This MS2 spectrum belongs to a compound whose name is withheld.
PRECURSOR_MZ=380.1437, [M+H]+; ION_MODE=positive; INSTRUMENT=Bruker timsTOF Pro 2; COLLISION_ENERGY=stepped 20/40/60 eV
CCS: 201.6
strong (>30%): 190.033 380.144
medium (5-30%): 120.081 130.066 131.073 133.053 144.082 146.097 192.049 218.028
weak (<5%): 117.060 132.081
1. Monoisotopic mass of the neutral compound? 379.1354
2. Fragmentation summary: 218.028 C11H8NO2S+, 190.033 C10H8NOS+, 146.097 C10H12N+, 144.082 C10H10N+, 133.053 C8H7NO+, 131.073 C9H9N+, 130.066 C9H8N+, 120.081 C8H10N+
3. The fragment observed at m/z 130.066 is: C9H8N+
4. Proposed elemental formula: C21H21N3O2S
5. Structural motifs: amide, methoxy, benzene ring, pyridine, piperidine, thiazole
6. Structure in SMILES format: COc1ccc(-c2ncc(C(=O)N3CCCC(c4ccncc4)C3)s2)cc1
